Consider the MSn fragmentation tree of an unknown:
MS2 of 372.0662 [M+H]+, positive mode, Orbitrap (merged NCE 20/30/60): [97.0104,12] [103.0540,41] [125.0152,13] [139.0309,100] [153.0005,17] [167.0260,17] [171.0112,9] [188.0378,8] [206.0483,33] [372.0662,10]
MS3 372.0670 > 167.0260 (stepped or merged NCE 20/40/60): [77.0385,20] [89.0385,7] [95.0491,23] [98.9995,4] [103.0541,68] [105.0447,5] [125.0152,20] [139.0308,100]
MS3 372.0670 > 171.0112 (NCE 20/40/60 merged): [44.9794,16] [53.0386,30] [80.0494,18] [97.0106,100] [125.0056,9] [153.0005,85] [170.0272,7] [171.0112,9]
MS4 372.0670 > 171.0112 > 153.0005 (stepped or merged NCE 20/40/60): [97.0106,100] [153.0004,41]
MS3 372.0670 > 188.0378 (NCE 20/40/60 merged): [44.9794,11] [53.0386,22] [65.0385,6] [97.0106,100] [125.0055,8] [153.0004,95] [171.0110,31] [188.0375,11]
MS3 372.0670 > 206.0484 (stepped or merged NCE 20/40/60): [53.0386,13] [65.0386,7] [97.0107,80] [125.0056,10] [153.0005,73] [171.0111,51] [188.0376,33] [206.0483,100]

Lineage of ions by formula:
C16H19ClNO5S+ -(C7H11NO4S)-> C9H8ClO+
C16H19ClNO5S+ -(C9H12ClNO2)-> C7H7O3S+ -(H2O)-> C7H5O2S+
C16H19ClNO5S+ -(C9H9ClO2)-> C7H10NO3S+
C16H19ClNO5S+ -(C9H7ClO)-> C7H12NO4S+
From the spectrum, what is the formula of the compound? C16H18ClNO5S. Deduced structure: O=C(O)C1CCS(=O)(=O)C12CN(C(=O)CCc1ccccc1Cl)C2.
